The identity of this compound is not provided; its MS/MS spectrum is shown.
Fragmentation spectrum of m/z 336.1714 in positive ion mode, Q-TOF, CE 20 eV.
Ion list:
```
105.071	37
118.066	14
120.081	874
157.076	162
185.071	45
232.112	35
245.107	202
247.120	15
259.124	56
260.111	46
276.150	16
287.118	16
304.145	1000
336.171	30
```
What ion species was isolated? [M+H]+. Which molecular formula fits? C20H21N3O2. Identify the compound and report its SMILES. COCc1ccccc1CNC(=O)Cc1cnn(-c2ccccc2)c1.
